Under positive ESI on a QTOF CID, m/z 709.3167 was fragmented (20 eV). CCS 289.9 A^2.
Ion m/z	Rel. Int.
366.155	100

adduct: [2M+Na]+
neutral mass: 343.1644
formula: C17H21N5O3
fragments: 366.155 C17H21N5NaO3+
